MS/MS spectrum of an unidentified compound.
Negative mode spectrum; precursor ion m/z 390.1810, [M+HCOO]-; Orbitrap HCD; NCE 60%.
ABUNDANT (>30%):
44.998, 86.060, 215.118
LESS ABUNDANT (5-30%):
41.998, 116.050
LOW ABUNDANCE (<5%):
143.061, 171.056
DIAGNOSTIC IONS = 41.998 = cyanate
FORMULA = C22H23N3O
RDBE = 13
GROUPS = amide; benzene ring; indole
SMILES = CCCC(=O)N(Cc1cccc2[nH]ccc12)Cc1cccc2[nH]ccc12
